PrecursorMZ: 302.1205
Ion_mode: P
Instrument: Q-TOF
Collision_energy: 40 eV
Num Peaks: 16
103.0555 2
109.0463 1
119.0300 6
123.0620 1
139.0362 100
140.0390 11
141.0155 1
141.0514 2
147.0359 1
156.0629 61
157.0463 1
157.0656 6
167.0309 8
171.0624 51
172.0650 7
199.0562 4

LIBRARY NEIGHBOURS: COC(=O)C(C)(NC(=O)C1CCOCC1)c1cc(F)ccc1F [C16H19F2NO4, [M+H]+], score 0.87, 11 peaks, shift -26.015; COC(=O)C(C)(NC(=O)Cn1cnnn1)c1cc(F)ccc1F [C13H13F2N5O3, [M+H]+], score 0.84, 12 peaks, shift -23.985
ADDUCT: [M+H]+
FORMULA: C14H17F2NO4
FRAGMENTS: 199.0562 C10H9F2O2+, 171.0624 C9H9F2O+, 167.0309 C9H5F2O+, 156.0629 C8H8F2N+, 139.0362 C8H5F2+
SMILES: COC(=O)C(C)(NC(=O)C(C)OC)c1cc(F)ccc1F
NAME: methyl 2-(2,5-difluorophenyl)-2-(2-methoxypropanamido)propanoate
